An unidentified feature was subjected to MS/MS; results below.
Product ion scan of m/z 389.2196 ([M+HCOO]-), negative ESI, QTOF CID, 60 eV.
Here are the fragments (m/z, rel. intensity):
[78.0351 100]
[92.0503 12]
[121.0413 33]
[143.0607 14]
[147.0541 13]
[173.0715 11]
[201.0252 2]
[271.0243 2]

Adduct [M+HCOO]- -> M = 389.2196 - 44.9982 = 344.2214 Da
Filtering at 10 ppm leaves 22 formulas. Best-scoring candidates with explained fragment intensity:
C19H28N4O2 +0.5 ppm, 98%
C12H28N10S -1.5 ppm, 92%
C15H24N10 +8.3 ppm, 98%
C16H32N4O2S -9.3 ppm, 98%
Tie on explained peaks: C19H28N4O2 vs C15H24N10. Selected C19H28N4O2 at +0.5 ppm, RDBE 8.
Which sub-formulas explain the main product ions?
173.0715 C10H9N2O-, loss of C10H20N2O3
143.0607 C9H7N2-, loss of C11H22N2O4
121.0413 C6H5N2O-, loss of C14H24N2O3
92.0503 C6H6N-, loss of C14H23N3O4
78.0351 C5H4N-, loss of C15H25N3O4
Q: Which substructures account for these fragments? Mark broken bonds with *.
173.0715 *C1CCN(C(=O)c2ccncc2)C1
121.0413 *N(*)C(=O)c1ccncc1
78.0351 *c1ccncc1
The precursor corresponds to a C19H28N4O2 species with structure O=C(NCCC1CCCCC1)NC1CCN(C(=O)c2ccncc2)C1.
